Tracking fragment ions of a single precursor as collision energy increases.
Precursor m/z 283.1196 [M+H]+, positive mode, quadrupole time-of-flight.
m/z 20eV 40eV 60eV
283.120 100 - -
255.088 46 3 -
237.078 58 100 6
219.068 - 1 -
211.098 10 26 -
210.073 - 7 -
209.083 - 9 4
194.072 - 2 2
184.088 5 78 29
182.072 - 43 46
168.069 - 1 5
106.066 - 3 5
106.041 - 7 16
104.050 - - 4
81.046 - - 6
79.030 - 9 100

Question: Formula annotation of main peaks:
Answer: 255.088 C13H11N4O2+; 237.078 C13H9N4O+; 211.098 C12H11N4+
Question: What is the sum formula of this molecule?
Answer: C15H14N4O2
Question: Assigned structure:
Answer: CCOC(=O)Nc1c(-c2ccccc2)nc2ncccn12
Question: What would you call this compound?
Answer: ethyl N-{2-phenylimidazo[1,2-a]pyrimidin-3-yl}carbamate
